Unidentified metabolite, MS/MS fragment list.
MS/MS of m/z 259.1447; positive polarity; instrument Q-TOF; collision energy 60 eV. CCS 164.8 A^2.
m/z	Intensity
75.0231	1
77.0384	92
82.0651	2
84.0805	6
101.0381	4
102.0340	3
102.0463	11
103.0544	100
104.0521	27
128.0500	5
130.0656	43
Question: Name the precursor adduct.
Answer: [M+H]+
Question: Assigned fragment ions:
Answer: 130.0656 C9H8N+; 103.0544 C8H7+; 77.0384 C6H5+
Question: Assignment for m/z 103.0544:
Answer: C8H7+
Question: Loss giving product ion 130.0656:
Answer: C6H11NO2
Question: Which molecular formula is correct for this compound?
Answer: C15H18N2O2
Question: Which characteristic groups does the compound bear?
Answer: carboxylic acid; tertiary amine; nitrile; benzene ring; pyrrolidine
Question: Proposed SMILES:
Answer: Cc1ccc(CN2CCCC2(C)C(=O)O)cc1C#N
